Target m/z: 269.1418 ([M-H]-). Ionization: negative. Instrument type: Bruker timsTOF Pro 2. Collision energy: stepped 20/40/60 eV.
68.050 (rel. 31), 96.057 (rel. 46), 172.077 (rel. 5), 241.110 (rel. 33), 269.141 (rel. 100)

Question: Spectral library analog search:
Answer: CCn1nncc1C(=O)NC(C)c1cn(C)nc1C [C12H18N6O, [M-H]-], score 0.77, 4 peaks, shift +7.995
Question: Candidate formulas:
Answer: C13H23N2O2P (-2.4 ppm), C7H20ClFN8 (+2.7 ppm), C15H18N4O (+3.8 ppm); 16 CHNOPSFCl formulas within 10 ppm
Question: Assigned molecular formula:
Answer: C15H18N4O
Question: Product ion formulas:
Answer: 241.110 C13H13N4O-, 172.077 C11H10NO-, 96.057 C4H6N3-, 68.050 C4H6N-
Question: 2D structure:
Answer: CCn1nncc1C(=O)NCC1Cc2ccccc2C1
